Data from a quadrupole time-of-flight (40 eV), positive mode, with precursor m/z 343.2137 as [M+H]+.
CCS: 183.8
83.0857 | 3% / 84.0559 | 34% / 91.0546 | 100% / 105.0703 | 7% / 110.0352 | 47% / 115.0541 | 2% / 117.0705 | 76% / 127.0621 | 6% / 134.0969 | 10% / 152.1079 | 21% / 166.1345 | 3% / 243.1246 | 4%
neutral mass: 342.2056
formula: C19H26N4O2
groups: alcohol; urea; benzene ring; pyrazole
smiles: C1(n2nccc2NC(=O)NC(CO)Cc2ccccc2)CCCCC1
